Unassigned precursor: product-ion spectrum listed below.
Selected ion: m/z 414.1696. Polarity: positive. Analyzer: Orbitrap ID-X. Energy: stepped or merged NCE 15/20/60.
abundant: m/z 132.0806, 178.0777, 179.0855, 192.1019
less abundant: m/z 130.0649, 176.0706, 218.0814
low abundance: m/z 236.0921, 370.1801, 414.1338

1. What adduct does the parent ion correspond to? [M+H]+
2. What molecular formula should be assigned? C26H23NO4
3. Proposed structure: O=C(O)CC1Cc2ccccc2CN1C(=O)OCC1c2ccccc2-c2ccccc21
